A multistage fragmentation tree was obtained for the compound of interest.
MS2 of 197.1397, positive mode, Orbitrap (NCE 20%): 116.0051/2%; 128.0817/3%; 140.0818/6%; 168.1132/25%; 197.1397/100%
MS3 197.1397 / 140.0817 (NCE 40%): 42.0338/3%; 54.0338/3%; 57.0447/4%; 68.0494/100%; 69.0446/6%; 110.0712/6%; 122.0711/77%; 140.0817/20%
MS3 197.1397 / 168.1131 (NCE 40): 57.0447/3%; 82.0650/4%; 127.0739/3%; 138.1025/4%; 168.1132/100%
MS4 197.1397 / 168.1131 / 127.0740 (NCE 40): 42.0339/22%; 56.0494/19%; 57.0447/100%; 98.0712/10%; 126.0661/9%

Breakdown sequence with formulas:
C9H17N4O+, minus C3H7N gives C6H10N3O+
C9H17N4O+, minus CH3N gives C8H14N3O+, minus C3H5 gives C5H9N3O+
{"adduct": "[M+H]+", "formula": "C9H16N4O", "smiles": "Cn1c(CO)nnc1C1CCCNC1"}
